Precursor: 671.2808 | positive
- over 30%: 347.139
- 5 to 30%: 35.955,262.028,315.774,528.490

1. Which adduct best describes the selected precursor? [2M+Na]+
2. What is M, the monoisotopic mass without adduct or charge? 324.1474
3. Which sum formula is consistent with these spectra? C19H20N2O3
4. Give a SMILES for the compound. c1ccccc1-c1ccc(C(=O)N2CCCC(C(=O)O)C2)c(C)n1
5. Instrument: Bruker timsTOF Pro 2
6. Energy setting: 40 eV
